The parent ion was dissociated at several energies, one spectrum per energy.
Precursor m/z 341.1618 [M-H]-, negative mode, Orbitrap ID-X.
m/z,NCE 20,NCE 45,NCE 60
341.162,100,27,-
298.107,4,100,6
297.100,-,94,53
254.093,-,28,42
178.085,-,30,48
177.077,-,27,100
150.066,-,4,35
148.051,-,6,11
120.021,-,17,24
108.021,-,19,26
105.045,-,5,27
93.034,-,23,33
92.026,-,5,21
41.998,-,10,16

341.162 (C18H21N4O3-) rules the low-energy spectrum, and 177.077 (C8H9N4O-) rules the high-energy one.
Elemental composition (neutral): C18H22N4O3
Please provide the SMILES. CC(C)Oc1ccc(C(=O)Nc2nn(C)c3c2C(C)CC(=O)N3)cc1
